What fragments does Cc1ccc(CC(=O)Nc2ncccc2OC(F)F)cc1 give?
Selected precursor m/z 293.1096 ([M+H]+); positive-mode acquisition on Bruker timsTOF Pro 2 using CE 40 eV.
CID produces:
161.053;0.83
141.047;0.17
121.040;0.28
111.056;0.15
105.071;0.99
103.055;0.05
94.030;0.23
93.046;1.00
79.055;0.06
77.040;0.06
CCS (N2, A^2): 159.9
